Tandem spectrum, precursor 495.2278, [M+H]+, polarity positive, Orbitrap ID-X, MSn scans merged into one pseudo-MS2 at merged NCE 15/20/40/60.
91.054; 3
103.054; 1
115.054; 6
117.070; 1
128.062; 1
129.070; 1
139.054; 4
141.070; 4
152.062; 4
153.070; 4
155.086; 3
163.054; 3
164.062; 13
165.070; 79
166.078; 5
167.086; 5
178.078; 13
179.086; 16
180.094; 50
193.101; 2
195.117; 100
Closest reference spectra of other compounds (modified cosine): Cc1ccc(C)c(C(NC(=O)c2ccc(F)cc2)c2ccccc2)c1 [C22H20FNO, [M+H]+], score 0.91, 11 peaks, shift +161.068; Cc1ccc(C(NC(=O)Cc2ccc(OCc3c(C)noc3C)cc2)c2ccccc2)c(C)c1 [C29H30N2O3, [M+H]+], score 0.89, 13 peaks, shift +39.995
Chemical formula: C31H30N2O4
Precursor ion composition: C31H31N2O4+
Major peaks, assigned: 195.117 C15H15+, 180.094 C14H12+, 179.086 C14H11+, 178.078 C14H10+, 115.054 C9H7+
Candidate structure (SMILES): Cc1ccc(C(NC(=O)Cc2ccc3oc(C(O)c4c(C)noc4C)cc3c2)c2ccccc2)c(C)c1
